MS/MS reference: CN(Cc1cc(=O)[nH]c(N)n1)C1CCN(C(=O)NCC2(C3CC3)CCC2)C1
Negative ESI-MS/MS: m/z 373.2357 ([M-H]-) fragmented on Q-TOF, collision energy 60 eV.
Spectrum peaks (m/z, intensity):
83.026:10 C3H3N2O-, 106.042:4 C5H4N3-, 120.020:3 C5H2N3O-, 123.044:29, 135.044:4, 179.131:5 C9H15N4-, 180.114:100 C9H14N3O-, 222.137:27 C10H16N5O-
